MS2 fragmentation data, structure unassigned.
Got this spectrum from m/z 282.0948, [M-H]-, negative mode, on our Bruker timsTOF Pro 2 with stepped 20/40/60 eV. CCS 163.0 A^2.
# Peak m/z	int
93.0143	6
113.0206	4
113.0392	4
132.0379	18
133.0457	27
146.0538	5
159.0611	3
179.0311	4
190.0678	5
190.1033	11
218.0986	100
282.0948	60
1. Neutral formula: C14H15F2NO3
2. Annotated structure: c1(F)ccc(C2CC2C(=O)N(C)C(C)C(=O)O)c(F)c1
